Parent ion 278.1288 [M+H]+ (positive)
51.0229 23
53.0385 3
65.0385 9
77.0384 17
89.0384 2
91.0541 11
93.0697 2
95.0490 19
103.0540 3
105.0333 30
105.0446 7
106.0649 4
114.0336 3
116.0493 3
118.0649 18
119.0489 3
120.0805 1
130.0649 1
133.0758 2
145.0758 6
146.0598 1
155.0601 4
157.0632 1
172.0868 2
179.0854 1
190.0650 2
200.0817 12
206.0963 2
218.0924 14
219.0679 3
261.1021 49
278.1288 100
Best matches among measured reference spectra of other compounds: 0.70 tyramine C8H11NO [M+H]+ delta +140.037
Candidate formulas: C17H15N3O (0.0 ppm), C7H13F2N9O (+1.5 ppm), C9H19N5O3S (+2.4 ppm), C14H16FN3O2 (-4.1 ppm); 8 CHNOPSFCl formulas within 5 ppm
Provide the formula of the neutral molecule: C17H15N3O
Top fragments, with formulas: 261.1021 C17H13N2O+; 105.0333 C7H5O+; 77.0384 C6H5+
Structurally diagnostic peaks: 105.0333 = benzoyl, 77.0384 = phenyl
Structure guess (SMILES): c1(-n2cnc(N)c2C(=O)c2ccccc2)ccc(C)cc1
Instrument: Orbitrap ID-X, MSn scans merged into one pseudo-MS2
CE: merged NCE 20/40/45/60
